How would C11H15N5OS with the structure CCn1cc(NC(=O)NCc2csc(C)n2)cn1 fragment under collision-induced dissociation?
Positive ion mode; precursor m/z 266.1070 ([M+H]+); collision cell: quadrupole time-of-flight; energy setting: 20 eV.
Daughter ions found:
high (>30%)	112.0223 129.0488
mid (5-30%)	112.0877 138.0669 155.0280
low (<5%)	266.1083
